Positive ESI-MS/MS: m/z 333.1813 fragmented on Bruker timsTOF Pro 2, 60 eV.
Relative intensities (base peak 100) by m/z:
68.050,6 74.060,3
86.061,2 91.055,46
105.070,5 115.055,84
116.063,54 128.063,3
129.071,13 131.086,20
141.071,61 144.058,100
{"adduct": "[M+H]+", "formula": "C18H24N2O4", "smiles": "Cc1ccccc1C1CC1C(=O)N1CC(O)C(N(C)CC(=O)O)C1", "name": "2-{[(4R)-4-hydroxy-1-[2-(2-methylphenyl)cyclopropanecarbonyl]pyrrolidin-3-yl](methyl)amino}acetic acid"}
